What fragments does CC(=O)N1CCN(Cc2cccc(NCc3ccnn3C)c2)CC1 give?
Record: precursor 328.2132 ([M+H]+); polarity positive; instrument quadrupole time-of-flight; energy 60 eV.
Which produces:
+++ [over 30%]: 95.0613 91.0553 118.0658. ++ [5 to 30%]: 106.0658 159.0912 117.0577 120.0817 168.0687 78.0470. + [up to 5%]: 184.0884 115.0553 158.0847.
